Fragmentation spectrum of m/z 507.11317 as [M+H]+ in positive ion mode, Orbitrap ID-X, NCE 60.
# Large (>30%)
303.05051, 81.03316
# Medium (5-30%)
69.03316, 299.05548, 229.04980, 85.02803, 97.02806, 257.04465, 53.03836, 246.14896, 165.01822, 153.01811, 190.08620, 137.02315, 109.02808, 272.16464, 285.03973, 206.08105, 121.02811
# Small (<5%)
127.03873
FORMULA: C23H22O13
NP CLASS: Shikimates and Phenylpropanoids; Flavonoids; Flavonols
SMILES: CC(=O)OCC1OC(Oc2c(-c3ccc(O)c(O)c3)oc3cc(O)cc(O)c3c2=O)C(O)C(O)C1O
